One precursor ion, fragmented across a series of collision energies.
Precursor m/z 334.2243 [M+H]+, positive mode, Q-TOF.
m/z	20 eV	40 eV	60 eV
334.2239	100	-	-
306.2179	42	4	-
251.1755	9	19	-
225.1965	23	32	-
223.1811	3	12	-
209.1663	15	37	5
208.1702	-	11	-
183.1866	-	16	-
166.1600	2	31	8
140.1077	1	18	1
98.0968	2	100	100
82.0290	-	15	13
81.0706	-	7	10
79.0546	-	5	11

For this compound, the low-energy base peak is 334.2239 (C17H28N5O2+) and the high-energy base peak is 98.0968 (C6H12N+).
FRAGMENTS: 251.1755 C14H23N2O2+, 225.1965 C13H25N2O+, 223.1811 C13H23N2O+, 209.1663 C12H21N2O+, 208.1702 C13H22NO+, 183.1866 C11H23N2+, 166.1600 C11H20N+, 140.1077 C8H14NO+
FORMULA: C17H27N5O2
SMILES: CC(=O)N1CCCCCC1C1CCN(C(=O)c2cnnn2C)CC1
